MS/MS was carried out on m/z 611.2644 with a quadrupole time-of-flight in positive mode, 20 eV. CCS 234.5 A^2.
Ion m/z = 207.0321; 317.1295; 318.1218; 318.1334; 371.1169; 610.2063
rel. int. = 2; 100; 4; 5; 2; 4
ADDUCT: [2M+Na]+
FORMULA: C15H19FN2O3
